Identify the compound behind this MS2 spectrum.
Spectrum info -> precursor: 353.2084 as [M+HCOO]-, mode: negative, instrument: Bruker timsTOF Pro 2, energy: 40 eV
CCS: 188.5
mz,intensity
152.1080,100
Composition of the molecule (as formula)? C17H28N2O3
Tentative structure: CC(NC(=O)NC(c1ccco1)C(C)(C)C)C1CCOCC1
